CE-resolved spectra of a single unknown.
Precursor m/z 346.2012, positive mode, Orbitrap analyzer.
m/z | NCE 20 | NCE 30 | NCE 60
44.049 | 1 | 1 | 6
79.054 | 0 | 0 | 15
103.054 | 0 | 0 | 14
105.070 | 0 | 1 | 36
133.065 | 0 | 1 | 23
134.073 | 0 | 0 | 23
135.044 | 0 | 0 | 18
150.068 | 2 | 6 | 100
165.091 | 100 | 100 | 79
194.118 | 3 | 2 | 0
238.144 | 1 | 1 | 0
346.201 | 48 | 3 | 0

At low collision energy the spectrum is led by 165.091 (C10H13O2+); at high energy, 150.068 (C9H10O2+) takes over.
- By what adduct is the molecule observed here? [M+H]+
- Which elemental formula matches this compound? C20H27NO4
- Assigned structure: COc1ccc(CCNCC(O)COc2cccc(C)c2)cc1OC
- Record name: Bevantolol
